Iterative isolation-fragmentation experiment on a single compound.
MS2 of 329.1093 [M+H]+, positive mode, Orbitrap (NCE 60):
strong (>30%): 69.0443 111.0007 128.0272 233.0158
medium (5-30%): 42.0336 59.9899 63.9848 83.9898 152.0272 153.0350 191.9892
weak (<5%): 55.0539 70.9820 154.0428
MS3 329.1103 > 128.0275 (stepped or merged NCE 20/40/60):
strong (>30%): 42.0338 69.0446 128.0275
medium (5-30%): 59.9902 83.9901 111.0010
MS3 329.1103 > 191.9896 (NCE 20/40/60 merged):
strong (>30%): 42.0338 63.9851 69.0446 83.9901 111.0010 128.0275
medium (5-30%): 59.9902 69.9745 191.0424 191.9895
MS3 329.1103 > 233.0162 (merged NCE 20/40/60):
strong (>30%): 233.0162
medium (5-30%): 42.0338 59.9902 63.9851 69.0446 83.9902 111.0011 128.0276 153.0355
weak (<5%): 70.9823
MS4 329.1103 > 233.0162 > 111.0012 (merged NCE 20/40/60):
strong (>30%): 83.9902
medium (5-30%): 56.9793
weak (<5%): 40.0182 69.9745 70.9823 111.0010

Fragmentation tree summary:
C13H21N4O2S2+ -(C7H12)-> C6H9N4O2S2+
1. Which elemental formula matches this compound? C13H20N4O2S2
2. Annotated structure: c1(C)nc2sc(C)nn2c1S(=O)(=O)NC1CCCCCC1
